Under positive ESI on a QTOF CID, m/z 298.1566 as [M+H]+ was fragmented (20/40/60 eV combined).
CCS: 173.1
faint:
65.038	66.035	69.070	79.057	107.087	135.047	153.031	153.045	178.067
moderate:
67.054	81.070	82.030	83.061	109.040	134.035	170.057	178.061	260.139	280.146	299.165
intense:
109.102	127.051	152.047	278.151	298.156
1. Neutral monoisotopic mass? 297.1489
2. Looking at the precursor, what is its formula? C14H21FN3O3+
3. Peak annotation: 278.151 C14H20N3O3+, 134.035 C6H4N3O+, 109.102 C8H13+, 83.061 C4H7N2+, 67.054 C5H7+
4. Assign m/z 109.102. C8H13+
5. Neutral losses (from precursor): FH (hydrogen fluoride) to 278.151
6. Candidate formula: C14H20FN3O3
7. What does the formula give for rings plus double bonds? 6
8. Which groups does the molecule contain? carboxylic acid, amide, pyrazole
9. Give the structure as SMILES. C(=O)(NC(C)C1CCC(F)CC1)c1c(C(=O)O)cnn1C
